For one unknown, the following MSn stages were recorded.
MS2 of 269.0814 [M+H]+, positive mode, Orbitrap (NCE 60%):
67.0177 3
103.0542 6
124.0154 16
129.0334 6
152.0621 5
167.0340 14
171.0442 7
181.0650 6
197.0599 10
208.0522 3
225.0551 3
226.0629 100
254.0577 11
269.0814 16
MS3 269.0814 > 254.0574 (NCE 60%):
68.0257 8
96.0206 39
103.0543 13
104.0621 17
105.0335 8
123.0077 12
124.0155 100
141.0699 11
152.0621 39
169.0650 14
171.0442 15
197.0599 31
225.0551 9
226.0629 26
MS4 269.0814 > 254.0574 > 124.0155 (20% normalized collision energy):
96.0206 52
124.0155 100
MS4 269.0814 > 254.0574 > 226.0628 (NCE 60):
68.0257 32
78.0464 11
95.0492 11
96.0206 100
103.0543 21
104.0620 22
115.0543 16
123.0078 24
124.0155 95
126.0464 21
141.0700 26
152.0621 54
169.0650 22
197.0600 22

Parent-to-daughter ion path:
C16H13O4+ -(CH3)-> C15H10O4+ -(CO)-> C14H10O3+
- What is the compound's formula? C16H12O4
- Compound: Tectochrysin
- What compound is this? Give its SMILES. COc1cc(O)c2c(=O)cc(-c3ccccc3)oc2c1
